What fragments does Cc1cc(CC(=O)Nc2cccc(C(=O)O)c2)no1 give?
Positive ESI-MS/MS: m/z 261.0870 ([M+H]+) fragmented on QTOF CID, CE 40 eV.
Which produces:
#m/z,I(rel) [%]
77.039,2
82.030,2
90.033,6
92.050,99
94.067,11
96.045,100
104.050,3
118.029,2
120.045,31
121.029,5
124.039,18
128.051,3
138.055,29
146.025,21
155.060,3
171.056,2
199.052,2
CCS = 161.0
